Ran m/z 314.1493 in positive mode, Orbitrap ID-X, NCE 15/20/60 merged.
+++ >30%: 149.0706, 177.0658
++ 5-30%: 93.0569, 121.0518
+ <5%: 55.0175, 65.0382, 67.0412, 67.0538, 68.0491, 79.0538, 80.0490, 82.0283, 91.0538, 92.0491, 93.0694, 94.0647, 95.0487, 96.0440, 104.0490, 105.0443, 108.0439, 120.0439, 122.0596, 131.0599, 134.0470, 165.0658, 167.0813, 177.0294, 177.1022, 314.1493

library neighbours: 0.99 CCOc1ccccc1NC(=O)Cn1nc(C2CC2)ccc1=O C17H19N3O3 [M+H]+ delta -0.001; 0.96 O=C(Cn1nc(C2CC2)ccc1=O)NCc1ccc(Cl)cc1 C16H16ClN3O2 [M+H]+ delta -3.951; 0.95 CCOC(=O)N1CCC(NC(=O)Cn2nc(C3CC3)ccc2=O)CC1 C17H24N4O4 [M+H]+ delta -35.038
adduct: [M+H]+
neutral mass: 313.1426
formula: C17H19N3O3
smiles: COc1ccc(NC(=O)Cn2nc(C3CC3)ccc2=O)c(C)c1
